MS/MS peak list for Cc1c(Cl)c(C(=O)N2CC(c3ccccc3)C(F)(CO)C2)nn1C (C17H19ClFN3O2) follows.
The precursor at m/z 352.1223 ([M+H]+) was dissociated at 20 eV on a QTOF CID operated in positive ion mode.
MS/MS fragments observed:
> 30 %	352.123 [C17H20ClFN3O2+],157.017 [C6H6ClN2O+]
5–30 %	302.106,332.117 [C17H19ClN3O2+],158.097 [C11H12N+]
≤ 5 %	178.103 [C11H13FN+]
CCS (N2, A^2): 179.9
